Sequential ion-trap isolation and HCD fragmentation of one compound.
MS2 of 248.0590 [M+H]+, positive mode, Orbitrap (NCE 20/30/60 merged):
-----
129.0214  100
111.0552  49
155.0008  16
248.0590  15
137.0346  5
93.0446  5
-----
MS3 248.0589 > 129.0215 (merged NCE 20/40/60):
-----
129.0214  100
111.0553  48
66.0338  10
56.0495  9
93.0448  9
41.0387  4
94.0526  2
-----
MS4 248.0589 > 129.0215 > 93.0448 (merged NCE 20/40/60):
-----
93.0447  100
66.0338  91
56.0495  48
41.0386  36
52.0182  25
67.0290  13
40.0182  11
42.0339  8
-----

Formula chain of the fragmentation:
C12H11ClN3O+ -(C7H5NO)-> C5H6ClN2+ -(ClH)-> C5H5N2+
formula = C12H10ClN3O
class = Halopyridines
smiles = c1cc(NC(=O)Nc2ccccc2)cc(Cl)n1
name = Forchlorfenuron
